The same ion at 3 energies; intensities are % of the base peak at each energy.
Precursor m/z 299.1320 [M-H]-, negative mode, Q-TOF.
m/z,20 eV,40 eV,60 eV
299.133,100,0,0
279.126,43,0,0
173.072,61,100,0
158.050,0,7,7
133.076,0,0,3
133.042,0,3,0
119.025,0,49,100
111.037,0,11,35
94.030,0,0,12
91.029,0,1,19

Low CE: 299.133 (C16H16FN4O-) most intense. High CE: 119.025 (C6H3N2O-) most intense.
fragments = 279.126 C16H15N4O-, 173.072 C10H9N2O-, 119.025 C6H3N2O-, 111.037 C5H4FN2-, 91.029 C5H3N2-
formula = C16H17FN4O
smiles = CC1CN(c2ccccn2)CC1C(=O)Nc1ccncc1F
name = (3S,4S)-N-(3-fluoropyridin-4-yl)-4-methyl-1-(pyridin-2-yl)pyrrolidine-3-carboxamide
